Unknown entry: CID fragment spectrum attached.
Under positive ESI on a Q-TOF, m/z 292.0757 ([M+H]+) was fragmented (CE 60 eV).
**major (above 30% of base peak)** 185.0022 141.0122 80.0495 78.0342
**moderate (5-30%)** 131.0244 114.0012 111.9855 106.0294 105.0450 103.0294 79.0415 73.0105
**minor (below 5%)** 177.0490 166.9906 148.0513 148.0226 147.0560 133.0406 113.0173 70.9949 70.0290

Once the [M+H]+ adduct is accounted for, M = 292.0757 - 1.0073 = 291.0684 Da.
Entry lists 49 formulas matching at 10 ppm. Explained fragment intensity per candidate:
C10H14FN3O4S -1.7 ppm, 89%
C13H13N3O3S +2.3 ppm, 91%
C11H15F2N3S2 +3.0 ppm, 66%
C12H15ClFNO4 +3.6 ppm, 71%
C8H14ClN7OS +5.2 ppm, 76%
Parsimony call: C13H13N3O3S (+2.3 ppm, RDBE 9) beats C10H14FN3O4S, which covers the fragments equally but needs more heteroatom kinds.
Peak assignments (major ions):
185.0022 C6H5N2O3S+, loss of C7H9N
141.0122 C5H5N2OS+, loss of C8H9NO2
114.0012 C4H4NOS+, loss of C9H10N2O2
111.9855 C4H2NOS+, loss of C9H12N2O2
106.0294 C6H4NO+, loss of C7H10N2O2S
103.0294 C6H3N2+, loss of C7H11NO3S
80.0495 C5H6N+, loss of C8H8N2O3S
79.0415 C5H5N+, loss of C8H9N2O3S
78.0342 C5H4N+, loss of C8H10N2O3S
Pretty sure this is c1ccc(C(=O)Nc2nc(C)c(C(=O)OCC)s2)cn1 - formula checks out as C13H13N3O3S.
